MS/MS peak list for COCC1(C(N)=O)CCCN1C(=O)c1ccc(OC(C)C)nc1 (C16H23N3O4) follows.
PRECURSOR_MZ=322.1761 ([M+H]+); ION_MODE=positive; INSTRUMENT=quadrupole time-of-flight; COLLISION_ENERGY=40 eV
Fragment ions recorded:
82.065 7 C5H8N+
94.029 6 C5H4NO+
113.071 2 C5H9N2O+
114.091 100 C6H12NO+
122.024 93 C6H4NO2+
124.039 11 C6H6NO2+
127.087 2 C6H11N2O+
159.113 5 C7H15N2O2+
235.108 3 C12H15N2O3+
248.103 3 C12H14N3O3+
Ion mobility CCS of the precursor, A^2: 181.0
